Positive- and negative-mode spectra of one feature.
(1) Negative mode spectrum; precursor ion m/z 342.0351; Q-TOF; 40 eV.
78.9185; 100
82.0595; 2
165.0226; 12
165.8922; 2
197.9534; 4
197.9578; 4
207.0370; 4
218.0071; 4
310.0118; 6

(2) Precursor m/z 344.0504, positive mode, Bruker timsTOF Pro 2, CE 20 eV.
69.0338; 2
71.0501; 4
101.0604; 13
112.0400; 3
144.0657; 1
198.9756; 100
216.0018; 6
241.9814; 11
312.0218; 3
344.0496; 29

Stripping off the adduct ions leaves 343.0424 from 342.0351 as [M-H]-; 343.0431 from 344.0504 as [M+H]+.
FORMULA	C14H18BrNO4
FRAGMENTS	from the [M+H]+ precursor, 241.9814 C9H9BrNO2+, 216.0018 C8H11BrNO+, 198.9756 C8H8BrO+, 101.0604 C5H9O2+, 71.0501 C4H7O+
SMILES	COc1cc(Br)cc(CNC(=O)C2(OC)CCOC2)c1
NAME	N-[(3-bromo-5-methoxyphenyl)methyl]-3-methoxyoxolane-3-carboxamide
